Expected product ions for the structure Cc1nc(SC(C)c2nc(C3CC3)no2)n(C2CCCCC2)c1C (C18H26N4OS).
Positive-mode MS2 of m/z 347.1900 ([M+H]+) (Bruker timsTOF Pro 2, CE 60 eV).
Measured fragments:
abundant: 95.061 [C5H7N2+], 127.033 [C5H7N2S+], 128.041 [C5H8N2S+]. less abundant: 70.065, 97.076 [C5H9N2+], 121.076 [C7H9N2+], 155.064 [C7H11N2S+]. low abundance: 102.038, 113.017 [C4H5N2S+].
Collision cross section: 185.3
